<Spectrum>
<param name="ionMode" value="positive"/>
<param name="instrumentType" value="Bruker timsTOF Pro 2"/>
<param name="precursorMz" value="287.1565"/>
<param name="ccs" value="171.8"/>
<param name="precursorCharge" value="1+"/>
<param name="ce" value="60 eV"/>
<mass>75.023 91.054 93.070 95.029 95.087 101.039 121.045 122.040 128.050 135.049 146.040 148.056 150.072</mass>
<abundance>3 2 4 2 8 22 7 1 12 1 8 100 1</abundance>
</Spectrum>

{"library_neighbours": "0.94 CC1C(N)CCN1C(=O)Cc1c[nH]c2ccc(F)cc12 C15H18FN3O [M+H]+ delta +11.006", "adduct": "[M+H-H2O]+", "neutral_mass": "304.1587", "candidate_formulas": "C17H21FN2O2 (+3.6 ppm), C11H23F3N2O4 (-4.0 ppm), C20H20N2O (+7.3 ppm), C15H29O2PS (-9.2 ppm); 27 CHNOPSFCl formulas within 10 ppm", "formula": "C17H21FN2O2", "fragments": "148.056 C9H7FN+, 128.050 C9H6N+, 101.039 C8H5+", "rdbe": "8", "groups": "amide, alcohol, benzene ring, indole, aryl fluoride", "smiles": "O=C(Cc1c[nH]c2ccc(F)cc12)NCC1(O)CCCCC1"}
